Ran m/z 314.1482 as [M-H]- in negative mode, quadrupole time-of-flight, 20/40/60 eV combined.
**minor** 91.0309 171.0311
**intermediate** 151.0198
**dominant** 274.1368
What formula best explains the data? C15H20F3N3O. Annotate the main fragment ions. 274.1368 C15H17FN3O-. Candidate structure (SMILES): O=C(NCC1(C2CCC2)CCC1)c1ccnn1CC(F)(F)F.
